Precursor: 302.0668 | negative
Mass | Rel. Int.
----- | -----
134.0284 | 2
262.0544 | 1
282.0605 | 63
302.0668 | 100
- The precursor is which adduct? [M-H]-
- Anyone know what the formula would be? C13H15F2NO3S
- Report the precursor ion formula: C13H14F2NO3S-
- Label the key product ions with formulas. 282.0605 C13H13FNO3S-
- Predicted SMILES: C(c1ccccc1)C(F)(F)C(=O)NS(=O)(=O)C1(C)CC1
- Which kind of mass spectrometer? Orbitrap ID-X
- Which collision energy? NCE 20
